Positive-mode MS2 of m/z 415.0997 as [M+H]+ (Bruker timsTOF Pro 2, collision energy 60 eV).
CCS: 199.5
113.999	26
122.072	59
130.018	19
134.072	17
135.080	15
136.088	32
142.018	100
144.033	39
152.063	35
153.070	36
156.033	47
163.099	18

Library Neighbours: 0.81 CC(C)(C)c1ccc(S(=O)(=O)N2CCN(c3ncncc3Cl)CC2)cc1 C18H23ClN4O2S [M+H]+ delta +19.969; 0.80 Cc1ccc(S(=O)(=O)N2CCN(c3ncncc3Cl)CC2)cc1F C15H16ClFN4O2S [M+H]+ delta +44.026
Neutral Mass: 414.0917
Candidate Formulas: C20H19ClN4O2S (+1.7 ppm), C26H19FS2 (+2.9 ppm), C17H19FN2O7S (+6.6 ppm), C11H18F3N8O2PS (-9.4 ppm); 255 CHNOPSFCl formulas within 10 ppm
Formula: C20H19ClN4O2S
Smiles: O=S(=O)(c1ccc(-c2ccccc2)cc1)N1CCN(c2ncncc2Cl)CC1
